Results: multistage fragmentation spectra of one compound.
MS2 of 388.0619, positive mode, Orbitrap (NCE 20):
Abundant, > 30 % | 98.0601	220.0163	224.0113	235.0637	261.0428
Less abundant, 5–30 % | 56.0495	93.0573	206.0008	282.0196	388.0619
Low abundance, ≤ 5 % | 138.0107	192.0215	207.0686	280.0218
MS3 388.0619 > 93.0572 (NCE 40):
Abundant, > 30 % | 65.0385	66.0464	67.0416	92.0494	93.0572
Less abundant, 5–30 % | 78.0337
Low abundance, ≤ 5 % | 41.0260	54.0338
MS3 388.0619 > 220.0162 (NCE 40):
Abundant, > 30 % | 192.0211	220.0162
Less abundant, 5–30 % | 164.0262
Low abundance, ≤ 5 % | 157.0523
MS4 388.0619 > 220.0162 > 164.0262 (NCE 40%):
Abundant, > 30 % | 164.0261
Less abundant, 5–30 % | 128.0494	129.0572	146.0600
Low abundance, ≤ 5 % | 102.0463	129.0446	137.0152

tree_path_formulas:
C19H16Cl2N3O2+ -(C13H9Cl2N2O2)-> C6H7N+
Question: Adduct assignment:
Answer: [M+H]+
Question: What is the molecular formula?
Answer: C19H15Cl2N3O2
Question: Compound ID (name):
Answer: CCMI
Question: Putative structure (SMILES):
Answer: Cc1cc(C(=CNc2ccc(Cl)cc2)C(=O)Nc2ccc(Cl)cc2)on1
